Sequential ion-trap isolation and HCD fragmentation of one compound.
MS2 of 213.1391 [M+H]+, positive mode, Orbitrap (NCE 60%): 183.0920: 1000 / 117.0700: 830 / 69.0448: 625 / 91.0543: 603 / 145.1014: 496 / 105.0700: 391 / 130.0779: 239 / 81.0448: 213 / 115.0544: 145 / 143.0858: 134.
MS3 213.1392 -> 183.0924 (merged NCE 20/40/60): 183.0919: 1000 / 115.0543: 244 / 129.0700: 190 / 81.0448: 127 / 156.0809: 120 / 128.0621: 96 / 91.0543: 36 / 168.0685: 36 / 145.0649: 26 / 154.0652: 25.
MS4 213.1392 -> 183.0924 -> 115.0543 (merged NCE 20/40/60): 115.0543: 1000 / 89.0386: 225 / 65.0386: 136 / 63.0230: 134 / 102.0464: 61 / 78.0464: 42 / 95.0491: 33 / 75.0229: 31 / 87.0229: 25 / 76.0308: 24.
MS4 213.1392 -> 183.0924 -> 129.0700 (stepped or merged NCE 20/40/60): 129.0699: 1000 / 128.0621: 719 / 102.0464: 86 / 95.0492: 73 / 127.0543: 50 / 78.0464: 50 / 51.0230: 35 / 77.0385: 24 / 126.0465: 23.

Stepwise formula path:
C14H17N2+ -(C2H6)-> C12H11N2+ -(C3H4N2)-> C9H7+
C14H17N2+ -(C2H6)-> C12H11N2+ -(C2H2N2)-> C10H9+
Question: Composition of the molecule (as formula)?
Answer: C14H16N2
Question: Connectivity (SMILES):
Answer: n1c[nH]c(C2(CC)Cc3ccccc3C2)c1
Question: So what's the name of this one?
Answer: Atipamezole
